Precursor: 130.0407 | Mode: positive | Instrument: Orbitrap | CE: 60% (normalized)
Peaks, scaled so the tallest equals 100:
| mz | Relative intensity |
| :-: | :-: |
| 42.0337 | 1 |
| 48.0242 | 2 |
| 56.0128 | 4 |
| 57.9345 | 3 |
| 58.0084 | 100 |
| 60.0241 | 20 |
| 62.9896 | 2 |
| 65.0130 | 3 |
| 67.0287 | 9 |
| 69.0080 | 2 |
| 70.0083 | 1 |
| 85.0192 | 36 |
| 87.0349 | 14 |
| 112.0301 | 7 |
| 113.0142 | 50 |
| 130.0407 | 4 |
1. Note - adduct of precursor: [M+H]+
2. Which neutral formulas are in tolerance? C4H4FN3O (-3.2 ppm)
3. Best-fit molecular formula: C4H4FN3O
4. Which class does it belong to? Organoheterocyclic compounds > Diazines > Pyrimidines and pyrimidine derivatives
5. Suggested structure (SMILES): Nc1[nH]c(=O)ncc1F
6. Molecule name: 5-Fluorocytosine
